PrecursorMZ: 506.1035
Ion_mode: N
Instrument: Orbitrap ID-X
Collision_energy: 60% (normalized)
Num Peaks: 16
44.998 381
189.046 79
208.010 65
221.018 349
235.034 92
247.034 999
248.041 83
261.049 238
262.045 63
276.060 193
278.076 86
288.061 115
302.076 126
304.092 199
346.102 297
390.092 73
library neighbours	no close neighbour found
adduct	[M+HCOO]-
candidate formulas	C16H27Cl2F2N5S2 (0.0 ppm), C13H21F6N3O6S (-0.5 ppm), C21H20FN3O6S (-0.8 ppm), C18H27ClF3NO3S2 (-4.3 ppm); 164 CHNOPSFCl formulas within 5 ppm
formula	C21H20FN3O6S
precursor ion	C22H21FN3O8S-
class	Organoheterocyclic compounds > Quinolines and derivatives > Quinoline carboxylic acids
groups	carboxylic acid; tertiary amine; aniline nitrogen; thioether; benzene ring; pyridine; piperazine
smiles	Cc1oc(=O)oc1CN1CCN(c2cc3c(cc2F)c(=O)c(C(=O)O)c2n3C(C)S2)CC1
name	Prulifloxacin
